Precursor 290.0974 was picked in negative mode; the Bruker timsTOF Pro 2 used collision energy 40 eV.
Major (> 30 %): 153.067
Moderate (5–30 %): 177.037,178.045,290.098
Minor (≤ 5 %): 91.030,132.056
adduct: [M-H]-
neutral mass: 291.1041
precursor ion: C14H16N3O2S-
fragments: 178.045 C8H8N3S-
formula: C14H17N3O2S
rdbe: 8
groups: amide, thiazole
smiles: Cn1cccc1-c1csc(NC(=O)C2CCOCC2)n1
